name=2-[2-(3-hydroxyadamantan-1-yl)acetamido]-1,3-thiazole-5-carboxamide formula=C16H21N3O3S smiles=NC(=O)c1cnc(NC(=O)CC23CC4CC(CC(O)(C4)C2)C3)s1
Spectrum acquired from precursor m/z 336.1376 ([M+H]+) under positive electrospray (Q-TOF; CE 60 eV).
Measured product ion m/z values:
- 30-100%: 93.0705 [C7H9+] 95.0495 [C6H7O+] 101.0173 [C3H5N2S+] 144.0231 [C4H6N3OS+] 151.1122 [C10H15O+]
- 5-30%: 74.0065 77.0394 [C6H5+] 91.0550 [C7H7+] 105.0700 [C8H9+] 107.0857 [C8H11+] 109.0657 [C7H9O+] 133.1019 [C10H13+]
